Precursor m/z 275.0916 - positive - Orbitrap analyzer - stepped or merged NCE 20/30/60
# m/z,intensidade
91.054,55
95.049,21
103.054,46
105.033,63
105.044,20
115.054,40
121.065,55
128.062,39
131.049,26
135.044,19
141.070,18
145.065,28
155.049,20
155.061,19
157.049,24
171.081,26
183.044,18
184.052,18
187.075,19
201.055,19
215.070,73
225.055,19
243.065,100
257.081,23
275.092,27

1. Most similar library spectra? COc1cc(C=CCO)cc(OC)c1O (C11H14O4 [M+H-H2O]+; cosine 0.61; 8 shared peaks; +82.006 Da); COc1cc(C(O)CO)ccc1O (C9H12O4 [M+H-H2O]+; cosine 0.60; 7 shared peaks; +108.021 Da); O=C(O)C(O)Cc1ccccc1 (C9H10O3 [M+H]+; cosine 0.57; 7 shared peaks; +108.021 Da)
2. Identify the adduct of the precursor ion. [M+H]+
3. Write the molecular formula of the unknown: C15H14O5
4. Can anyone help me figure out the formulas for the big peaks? 243.065 C14H11O4+, 215.070 C13H11O3+, 121.065 C8H9O+, 105.033 C7H5O+, 91.054 C7H7+
5. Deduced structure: COC1=CC(=O)OC1=C(OC)C1OC1c1ccccc1
6. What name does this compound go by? 4-methoxy-5-[methoxy-[(2R,3S)-3-phenyloxiran-2-yl]methylidene]furan-2-one
